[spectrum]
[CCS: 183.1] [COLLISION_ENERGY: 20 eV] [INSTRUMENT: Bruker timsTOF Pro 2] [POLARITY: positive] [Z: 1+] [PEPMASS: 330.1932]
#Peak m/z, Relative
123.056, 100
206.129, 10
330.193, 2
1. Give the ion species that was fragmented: [M+H]+
2. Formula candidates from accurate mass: C9H25ClFN9O (+1.4 ppm), C17H23N5O2 (+2.3 ppm), C14H27ClF3N3 (+4.1 ppm), C16H27NO6 (+6.3 ppm), C22H23N3 (-9.9 ppm); 27 CHNOPSFCl formulas within 10 ppm
3. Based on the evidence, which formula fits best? C17H23N5O2
4. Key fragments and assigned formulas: 206.129 C11H16N3O+; 123.056 C6H7N2O+
5. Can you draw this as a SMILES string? c1c(C(=O)N2CCCCC2c2nnc(C3CCC3)o2)c(C)nn1C
